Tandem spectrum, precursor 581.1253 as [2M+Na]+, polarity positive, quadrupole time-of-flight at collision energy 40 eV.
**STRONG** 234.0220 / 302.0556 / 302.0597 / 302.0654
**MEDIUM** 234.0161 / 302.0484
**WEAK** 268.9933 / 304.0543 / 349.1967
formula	C12H13N3O3S
smiles	COC(=O)c1csc(NC(=O)CCn2cccn2)c1
